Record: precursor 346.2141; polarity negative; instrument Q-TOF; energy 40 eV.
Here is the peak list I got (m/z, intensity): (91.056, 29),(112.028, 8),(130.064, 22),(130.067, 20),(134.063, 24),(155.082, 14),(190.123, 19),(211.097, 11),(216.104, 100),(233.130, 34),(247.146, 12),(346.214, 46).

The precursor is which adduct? [M-H]-
What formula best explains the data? C19H29N3O3
Precursor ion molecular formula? C19H28N3O3-
Identify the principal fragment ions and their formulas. 233.130 C13H17N2O2-, 216.104 C13H14NO2-, 134.063 C8H8NO-, 130.067 C9H8N-, 91.056 C7H7-
Connectivity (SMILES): Cc1cccc(C(=O)NC(C(=O)NCC2(O)CCN(C)C2)C(C)C)c1
